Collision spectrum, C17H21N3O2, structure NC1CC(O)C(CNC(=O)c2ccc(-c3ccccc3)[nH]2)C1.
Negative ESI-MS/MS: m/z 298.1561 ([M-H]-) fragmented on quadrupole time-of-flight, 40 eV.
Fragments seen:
    115.0557|4%
    142.0666|100% C10H8N-
    167.0616|5% C11H7N2-
    185.0716|27% C11H9N2O-
    298.1572|8% C17H20N3O2-
Ion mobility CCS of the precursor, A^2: 179.2
